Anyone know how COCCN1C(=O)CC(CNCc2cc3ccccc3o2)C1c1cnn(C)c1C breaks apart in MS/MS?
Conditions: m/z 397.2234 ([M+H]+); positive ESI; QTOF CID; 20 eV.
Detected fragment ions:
strong (>30%): 131.0500 238.1555
medium (5-30%): 142.0871 322.1560 397.2247
weak (<5%): 109.0770 160.0764
Ion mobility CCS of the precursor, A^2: 199.4
